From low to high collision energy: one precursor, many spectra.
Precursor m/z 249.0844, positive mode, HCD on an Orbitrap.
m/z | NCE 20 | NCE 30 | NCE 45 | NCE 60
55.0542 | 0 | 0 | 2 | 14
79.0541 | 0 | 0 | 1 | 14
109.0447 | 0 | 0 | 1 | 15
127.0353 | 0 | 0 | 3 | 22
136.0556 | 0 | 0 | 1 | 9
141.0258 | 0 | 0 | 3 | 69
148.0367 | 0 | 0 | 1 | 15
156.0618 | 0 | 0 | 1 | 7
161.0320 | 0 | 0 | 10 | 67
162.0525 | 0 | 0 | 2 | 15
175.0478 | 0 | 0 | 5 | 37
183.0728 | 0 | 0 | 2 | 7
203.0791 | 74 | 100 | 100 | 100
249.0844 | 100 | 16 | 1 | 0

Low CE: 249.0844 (C10H12F3N2O2+) most intense. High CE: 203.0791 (C9H10F3N2+) most intense.
{"adduct": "[M+H]+", "fragments": "203.0791 C9H10F3N2+, 175.0478 C7H6F3N2+, 161.0320 C6H4F3N2+, 141.0258 C6H3F2N2+, 55.0542 C4H7+", "formula": "C10H11F3N2O2", "smiles": "O=C(O)Cn1nc(C(F)(F)F)c2c1CCCC2"}
